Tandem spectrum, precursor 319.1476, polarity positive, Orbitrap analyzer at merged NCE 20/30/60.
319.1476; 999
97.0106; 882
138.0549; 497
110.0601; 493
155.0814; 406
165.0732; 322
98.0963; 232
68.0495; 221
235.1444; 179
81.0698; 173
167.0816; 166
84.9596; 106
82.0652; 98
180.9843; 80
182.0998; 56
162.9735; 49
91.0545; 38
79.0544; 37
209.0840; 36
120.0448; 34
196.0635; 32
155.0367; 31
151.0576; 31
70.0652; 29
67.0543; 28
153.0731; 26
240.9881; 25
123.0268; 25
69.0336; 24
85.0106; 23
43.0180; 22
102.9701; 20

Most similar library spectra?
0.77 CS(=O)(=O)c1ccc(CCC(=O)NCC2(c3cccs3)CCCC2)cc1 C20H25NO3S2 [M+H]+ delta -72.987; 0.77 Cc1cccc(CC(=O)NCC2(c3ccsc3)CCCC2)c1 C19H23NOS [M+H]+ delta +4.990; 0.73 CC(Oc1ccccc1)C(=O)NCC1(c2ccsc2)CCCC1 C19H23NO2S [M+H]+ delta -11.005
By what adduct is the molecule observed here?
[M+H]+
Empirical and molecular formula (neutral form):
C17H22N2O2S
Candidate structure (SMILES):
Cc1noc(C)c1CC(=O)NCC1(c2cccs2)CCCC1
